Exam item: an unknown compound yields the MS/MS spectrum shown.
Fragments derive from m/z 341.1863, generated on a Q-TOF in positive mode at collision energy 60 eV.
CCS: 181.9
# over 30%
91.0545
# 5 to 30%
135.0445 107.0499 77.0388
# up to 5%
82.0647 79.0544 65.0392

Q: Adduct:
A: [M+H]+
Q: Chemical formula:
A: C20H24N2O3
Q: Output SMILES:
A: OC1CC(CNC(=O)c2ccc(C)cc2O)N(Cc2ccccc2)C1
Q: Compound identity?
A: N-[(1-benzyl-4-hydroxypyrrolidin-2-yl)methyl]-2-hydroxy-4-methylbenzamide
